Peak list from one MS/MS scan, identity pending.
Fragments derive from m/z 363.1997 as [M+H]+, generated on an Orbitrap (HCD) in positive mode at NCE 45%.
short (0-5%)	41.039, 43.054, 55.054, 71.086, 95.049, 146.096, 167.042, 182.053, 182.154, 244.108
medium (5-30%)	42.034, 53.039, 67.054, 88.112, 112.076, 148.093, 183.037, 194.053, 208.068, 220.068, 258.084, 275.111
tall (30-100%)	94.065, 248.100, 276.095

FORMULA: C19H24F2N4O
SMILES: CCCC(C)NC(=O)C1CCCN(c2cnc3cc(F)c(F)cc3n2)C1
